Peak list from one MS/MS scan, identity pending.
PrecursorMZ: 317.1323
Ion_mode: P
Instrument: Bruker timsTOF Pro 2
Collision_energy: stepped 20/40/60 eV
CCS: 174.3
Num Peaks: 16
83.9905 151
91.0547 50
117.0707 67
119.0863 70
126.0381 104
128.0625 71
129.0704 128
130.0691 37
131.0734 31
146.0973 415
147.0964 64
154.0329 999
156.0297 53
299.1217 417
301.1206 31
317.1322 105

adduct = [M+H]+
formula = C17H20N2O2S
smiles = CC(C)c1nc(C(=O)N2CCc3ccccc3C2CO)cs1
name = {2-[2-(propan-2-yl)-1,3-thiazole-4-carbonyl]-1,2,3,4-tetrahydroisoquinolin-1-yl}methanol
